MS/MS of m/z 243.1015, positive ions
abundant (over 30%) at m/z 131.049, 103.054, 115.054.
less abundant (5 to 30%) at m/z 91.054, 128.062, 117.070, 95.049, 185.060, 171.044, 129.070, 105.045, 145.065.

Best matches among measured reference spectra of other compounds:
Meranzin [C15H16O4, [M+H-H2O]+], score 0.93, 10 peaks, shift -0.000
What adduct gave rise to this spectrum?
[M+H-H2O]+
Formula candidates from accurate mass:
C15H16O4 (-0.3 ppm), C6H18FN4O4P (-0.7 ppm), C10H17ClN4O2 (+3.0 ppm), C9H17N4O3P (+3.7 ppm), C16H17FS (+5.0 ppm); 12 CHNOPSFCl formulas within 5 ppm
Write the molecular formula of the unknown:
C15H16O4
Are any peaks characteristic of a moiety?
91.054 = benzyl/tropylium
Any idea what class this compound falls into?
Phenylpropanoids and polyketides / Coumarins and derivatives
What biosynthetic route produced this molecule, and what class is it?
Shikimates and Phenylpropanoids > Coumarins > Simple coumarins
Write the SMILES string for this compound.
c1(OC)ccc2ccc(=O)oc2c1CC(O)C(=C)C
Assigned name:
Auraptenol
Instrument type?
Orbitrap ID-X
Which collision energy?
NCE 60
